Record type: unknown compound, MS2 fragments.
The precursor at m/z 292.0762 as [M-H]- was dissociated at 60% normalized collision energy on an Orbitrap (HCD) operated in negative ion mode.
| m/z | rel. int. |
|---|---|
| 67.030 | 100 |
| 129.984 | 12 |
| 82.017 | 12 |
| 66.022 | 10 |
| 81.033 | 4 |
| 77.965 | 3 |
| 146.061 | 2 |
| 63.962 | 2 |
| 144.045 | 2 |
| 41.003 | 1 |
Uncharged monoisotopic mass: 293.0834
Assign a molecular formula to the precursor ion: C13H14N3O3S-
Fragmentation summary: 129.984 C3H2N2O2S-, 77.965 NO2S-, 67.030 C3H3N2-, 66.022 C3H2N2-
Which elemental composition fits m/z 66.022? C3H2N2-
Identify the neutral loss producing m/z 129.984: C10H12NO
Assigned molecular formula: C13H15N3O3S
What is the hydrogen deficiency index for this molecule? 8
Q: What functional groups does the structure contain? methoxy, sulfonamide, benzene ring, pyrazole
Identify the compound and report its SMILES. COc1cccc2c1CCC2NS(=O)(=O)c1cn[nH]c1
